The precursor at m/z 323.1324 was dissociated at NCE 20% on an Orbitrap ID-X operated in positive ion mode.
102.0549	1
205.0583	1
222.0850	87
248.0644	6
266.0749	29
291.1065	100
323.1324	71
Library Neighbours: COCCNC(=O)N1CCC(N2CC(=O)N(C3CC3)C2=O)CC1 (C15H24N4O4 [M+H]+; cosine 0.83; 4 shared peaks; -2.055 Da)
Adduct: [M+H]+
Formula: C12H17F3N4O3
Neutral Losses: CH4O (methanol) to 291.1065
Groups: methoxy; urea; piperidine; trifluoromethyl
Smiles: COCCNC(=O)N1CCC(c2nnc(C(F)(F)F)o2)CC1
